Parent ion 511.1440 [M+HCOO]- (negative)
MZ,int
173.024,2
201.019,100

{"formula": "C22H26O11", "fragments": "201.019 C11H5O4-", "class": "Coumarins and derivatives / Furanocoumarins", "smiles": "CC(C)(OC1OC(CO)C(O)C(O)C1O)C(O)COc1c2ccoc2cc2oc(=O)ccc12", "instrument": "Orbitrap ID-X", "collision_energy": "merged NCE 15/20/60"}
